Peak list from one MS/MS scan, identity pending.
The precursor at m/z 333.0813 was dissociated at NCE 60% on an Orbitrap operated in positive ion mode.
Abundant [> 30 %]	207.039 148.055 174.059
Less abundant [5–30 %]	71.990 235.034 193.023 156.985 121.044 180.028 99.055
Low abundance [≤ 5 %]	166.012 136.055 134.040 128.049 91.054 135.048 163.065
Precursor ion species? [M+H]+
Which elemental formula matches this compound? C15H13FN4O2S
Assigned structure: Cc1cc(NC(=O)CSc2nccn2-c2ccc(F)cc2)no1
